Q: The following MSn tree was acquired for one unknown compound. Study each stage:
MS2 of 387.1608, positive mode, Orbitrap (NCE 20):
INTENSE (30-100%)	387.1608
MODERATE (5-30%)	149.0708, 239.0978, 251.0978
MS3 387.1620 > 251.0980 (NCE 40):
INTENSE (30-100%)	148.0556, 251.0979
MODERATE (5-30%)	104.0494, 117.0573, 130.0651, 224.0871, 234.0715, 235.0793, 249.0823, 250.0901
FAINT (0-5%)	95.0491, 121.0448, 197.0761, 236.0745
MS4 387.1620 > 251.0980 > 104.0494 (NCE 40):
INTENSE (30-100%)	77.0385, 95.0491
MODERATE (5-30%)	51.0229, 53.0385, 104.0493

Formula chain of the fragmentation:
C23H20FN4O+ -(C7H8N2O)-> C16H12FN2+ -(C9H6FN)-> C7H6N+
{"adduct": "[M+H]+", "formula": "C23H19FN4O", "smiles": "O=C(Cc1cccnc1)NCc1cn(-c2ccccc2)nc1-c1ccc(F)cc1"}
